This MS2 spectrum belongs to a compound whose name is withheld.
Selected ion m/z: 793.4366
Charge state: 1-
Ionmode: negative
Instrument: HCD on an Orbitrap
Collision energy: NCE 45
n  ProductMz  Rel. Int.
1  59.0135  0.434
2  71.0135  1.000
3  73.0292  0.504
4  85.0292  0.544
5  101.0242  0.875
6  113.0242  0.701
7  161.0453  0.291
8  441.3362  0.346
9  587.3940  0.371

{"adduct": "[M-H]-", "formula": "C42H66O14", "np_class": "Terpenoids / Triterpenoids / Ursane and Taraxastane triterpenoids", "smiles": "CC1CCC2(C(=O)O)CCC3(C(=O)O)C(=CCC4C5(C)CCC(OC6OC(C)C(O)C(OC7OC(CO)C(O)C(O)C7O)C6O)C(C)(C)C5CCC43C)C2C1C", "name": "Quinovic acid glycoside 2", "main_family": "Rubiaceae"}
